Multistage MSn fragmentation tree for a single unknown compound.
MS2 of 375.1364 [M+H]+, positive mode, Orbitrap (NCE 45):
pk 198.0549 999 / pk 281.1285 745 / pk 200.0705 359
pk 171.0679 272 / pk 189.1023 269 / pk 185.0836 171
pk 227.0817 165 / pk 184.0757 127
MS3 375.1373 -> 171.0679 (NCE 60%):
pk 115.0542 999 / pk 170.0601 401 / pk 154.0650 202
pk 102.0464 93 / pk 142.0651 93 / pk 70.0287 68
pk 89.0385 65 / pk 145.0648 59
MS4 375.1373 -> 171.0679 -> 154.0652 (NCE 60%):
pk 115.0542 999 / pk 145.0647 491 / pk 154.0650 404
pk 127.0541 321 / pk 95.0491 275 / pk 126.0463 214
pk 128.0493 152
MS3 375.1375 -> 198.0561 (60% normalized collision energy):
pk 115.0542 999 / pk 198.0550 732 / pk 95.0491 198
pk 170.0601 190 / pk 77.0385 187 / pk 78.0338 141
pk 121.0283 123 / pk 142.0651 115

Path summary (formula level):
C19H23N2O4S+ -(C7H15NO2S)-> C12H8NO2+
Molecular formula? C19H22N2O4S. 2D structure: CCS(=O)(=O)C1CCN(C(=O)c2cnccc2Oc2ccccc2)CC1.
